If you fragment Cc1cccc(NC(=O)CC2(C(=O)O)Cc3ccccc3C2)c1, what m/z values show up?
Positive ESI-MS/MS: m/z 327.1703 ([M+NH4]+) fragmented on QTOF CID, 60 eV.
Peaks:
144.0815 1.00 [C10H10N+]
200.0713 0.80 [C12H10NO2+]
172.0767 0.58 [C11H10NO+]
143.0734 0.29 [C10H9N+]
128.1076 0.26
156.0816 0.18 [C11H10N+]
115.0548 0.17 [C9H7+]
117.0706 0.10 [C9H9+]
CCS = 179.7
